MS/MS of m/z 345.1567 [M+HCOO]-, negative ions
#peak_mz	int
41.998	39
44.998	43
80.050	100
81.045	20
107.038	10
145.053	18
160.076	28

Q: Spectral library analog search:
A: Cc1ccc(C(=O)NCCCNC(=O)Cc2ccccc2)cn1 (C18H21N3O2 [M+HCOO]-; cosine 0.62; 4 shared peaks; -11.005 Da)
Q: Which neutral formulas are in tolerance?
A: C12H25FO7 (+0.2 ppm), C16H20N4O2 (-0.4 ppm), C16H28OS2 (+1.1 ppm), C15H24O6 (+4.0 ppm); 15 CHNOPSFCl formulas within 5 ppm
Q: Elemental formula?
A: C16H20N4O2
Q: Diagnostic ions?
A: 41.998 = cyanate
Q: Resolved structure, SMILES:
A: C1CN(c2cccc(OC)c2)CCN1C(=O)c1[nH]ncc1C
Q: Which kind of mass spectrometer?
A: Orbitrap ID-X
Q: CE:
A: NCE 60%
